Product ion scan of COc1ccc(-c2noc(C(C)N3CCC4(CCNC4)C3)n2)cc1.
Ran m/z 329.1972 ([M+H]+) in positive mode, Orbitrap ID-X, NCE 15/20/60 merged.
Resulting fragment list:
56.0495 2 C3H6N+
72.0806 4 C4H10N+
96.0806 34 C6H10N+
108.0807 6 C7H10N+
110.0963 28 C7H12N+
122.0964 4 C8H12N+
124.1120 6 C8H14N+
153.1386 100 C9H17N2+
